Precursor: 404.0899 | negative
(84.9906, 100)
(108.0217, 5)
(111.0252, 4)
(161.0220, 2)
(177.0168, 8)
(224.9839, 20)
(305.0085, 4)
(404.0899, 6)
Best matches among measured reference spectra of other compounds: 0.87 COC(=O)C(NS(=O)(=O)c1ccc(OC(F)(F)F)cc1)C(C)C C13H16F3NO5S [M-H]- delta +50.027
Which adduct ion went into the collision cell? [M-H]-
Molecular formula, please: C16H18F3N3O4S
Give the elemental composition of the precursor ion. C16H17F3N3O4S-
Predicted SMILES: O=S(=O)(Nc1cnn(CC2CCCCO2)c1)c1ccc(OC(F)(F)F)cc1
Instrument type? Orbitrap ID-X, MSn scans merged into one pseudo-MS2
CE: stepped or merged NCE 20/40/60
